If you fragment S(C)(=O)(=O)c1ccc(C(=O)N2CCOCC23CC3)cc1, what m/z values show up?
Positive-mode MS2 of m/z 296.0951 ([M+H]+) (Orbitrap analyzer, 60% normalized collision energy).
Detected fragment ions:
61.0103:3 63.9974:3 65.0382:17[C5H5+] 67.0537:2[C5H7+] 68.0491:4[C4H6N+] 79.0208:11 79.0538:3[C6H7+] 91.0539:5 92.0252:5[C6H4O+] 92.0490:10[C6H6N+] 93.0694:3 95.0487:3[C6H7O+] 97.0644:3[C6H9O+] 104.0252:3[C7H4O+] 111.0435:15[C6H7O2+] 120.0201:4 121.0279:100[C7H5O2+] 183.0105:16[C8H7O3S+]
